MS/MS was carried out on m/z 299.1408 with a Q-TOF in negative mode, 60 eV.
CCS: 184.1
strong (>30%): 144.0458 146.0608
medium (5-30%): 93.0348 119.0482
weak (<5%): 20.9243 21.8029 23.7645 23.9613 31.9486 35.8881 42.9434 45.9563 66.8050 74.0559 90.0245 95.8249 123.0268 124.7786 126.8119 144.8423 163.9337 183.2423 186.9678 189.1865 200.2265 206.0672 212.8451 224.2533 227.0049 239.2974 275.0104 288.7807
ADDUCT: [M-H]-
FORMULA: C17H20N2O3
GROUPS: amide; lactam; benzene ring
SMILES: CC(NC(=O)CC1C=CCC1)c1ccc2c(c1)NC(=O)CO2
NAME: 2-(cyclopent-2-en-1-yl)-N-[1-(3-oxo-3,4-dihydro-2H-1,4-benzoxazin-6-yl)ethyl]acetamide
